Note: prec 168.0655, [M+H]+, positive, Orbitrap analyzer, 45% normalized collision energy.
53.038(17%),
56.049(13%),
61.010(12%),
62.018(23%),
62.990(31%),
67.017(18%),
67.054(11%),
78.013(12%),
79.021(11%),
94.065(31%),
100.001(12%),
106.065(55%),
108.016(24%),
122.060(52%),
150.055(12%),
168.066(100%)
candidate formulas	C8H9NO3 (-0.1 ppm), C6H11F2NS (+1.2 ppm)
formula	C8H9NO3
